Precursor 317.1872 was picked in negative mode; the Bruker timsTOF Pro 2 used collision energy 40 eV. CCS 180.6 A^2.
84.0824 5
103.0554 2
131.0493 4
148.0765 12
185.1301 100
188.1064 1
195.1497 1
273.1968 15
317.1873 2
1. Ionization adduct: [M-H]-
2. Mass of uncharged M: 318.1943
3. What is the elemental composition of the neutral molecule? C18H26N2O3
4. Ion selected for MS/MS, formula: C18H25N2O3-
5. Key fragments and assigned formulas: 273.1968 C17H25N2O-, 185.1301 C9H17N2O2-, 148.0765 C9H10NO-
6. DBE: 7
7. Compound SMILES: CCC(C(=O)O)N1CCCN(C(=O)CCc2ccccc2)CC1
